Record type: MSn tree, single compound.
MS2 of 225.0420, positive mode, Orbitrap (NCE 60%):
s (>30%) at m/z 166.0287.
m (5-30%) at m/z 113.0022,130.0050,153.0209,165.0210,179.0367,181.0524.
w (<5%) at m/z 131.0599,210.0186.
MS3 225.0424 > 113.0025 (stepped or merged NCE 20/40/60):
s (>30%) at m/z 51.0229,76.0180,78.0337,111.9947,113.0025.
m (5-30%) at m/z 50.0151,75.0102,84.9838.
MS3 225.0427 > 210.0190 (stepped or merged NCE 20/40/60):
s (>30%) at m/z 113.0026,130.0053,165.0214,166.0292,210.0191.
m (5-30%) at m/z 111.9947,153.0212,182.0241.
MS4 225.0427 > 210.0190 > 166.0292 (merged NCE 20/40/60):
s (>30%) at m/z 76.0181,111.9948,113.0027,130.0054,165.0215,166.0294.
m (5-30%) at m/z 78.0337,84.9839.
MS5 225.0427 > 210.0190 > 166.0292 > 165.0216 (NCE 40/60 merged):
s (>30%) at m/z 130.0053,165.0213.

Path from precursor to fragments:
C10H10ClN2O2+ -(CH3)-> C9H7ClN2O2+ -(CO2)-> C8H7ClN2+ -(H)-> C8H6ClN2+
1. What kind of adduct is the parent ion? [M+H]+
2. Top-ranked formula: C10H9ClN2O2
3. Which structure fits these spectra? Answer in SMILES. CCc1nc2ccc(Cl)cn2c1C(=O)O
